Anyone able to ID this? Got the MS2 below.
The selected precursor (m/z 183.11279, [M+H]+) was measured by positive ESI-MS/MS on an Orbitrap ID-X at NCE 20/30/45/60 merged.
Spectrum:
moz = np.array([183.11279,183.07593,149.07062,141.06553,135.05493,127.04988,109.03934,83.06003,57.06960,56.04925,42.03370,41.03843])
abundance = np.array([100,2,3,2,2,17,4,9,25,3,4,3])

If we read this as [M+H]+, the neutral should be 183.11279 - 1.0073 = 182.1055 Da.
The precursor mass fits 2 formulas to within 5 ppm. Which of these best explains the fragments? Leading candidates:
C9H14N2O2 -0.1 ppm, 92%
C4H15ClN6 +4.6 ppm, 35%
Assigned: C9H14N2O2; ppm error -0.1; rings + double bonds 4.
With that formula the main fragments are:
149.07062 C8H9N2O+, loss of CH6O
127.04988 C5H7N2O2+, loss of butene (C4H8)
109.03934 C5H5N2O+, loss of C4H10O
83.06003 C4H7N2+, loss of C5H8O2
57.06960 C4H9+, loss of C5H6N2O2; butyl cation
Give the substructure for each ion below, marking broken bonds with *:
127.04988 *c1nn(C)cc1C(=O)O
109.03934 *C(=O)c1cn(C)nc1*
83.06003 *c1cn(C)nc1*
57.06960 *C(C)(C)C
It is 3-tert-butyl-1-methyl-1H-pyrazole-4-carboxylic acid, C9H14N2O2; SMILES string c1c(C(=O)O)c(C(C)(C)C)nn1C.
